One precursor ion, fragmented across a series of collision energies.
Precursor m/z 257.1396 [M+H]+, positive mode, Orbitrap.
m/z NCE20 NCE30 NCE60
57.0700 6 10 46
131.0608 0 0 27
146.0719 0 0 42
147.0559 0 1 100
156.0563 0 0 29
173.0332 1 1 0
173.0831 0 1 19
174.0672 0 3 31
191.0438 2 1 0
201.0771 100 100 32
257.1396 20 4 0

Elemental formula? C14H16N4O. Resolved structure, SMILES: CC(C)(C)n1cc(-c2cccc3[nH]c(=O)[nH]c23)cn1.
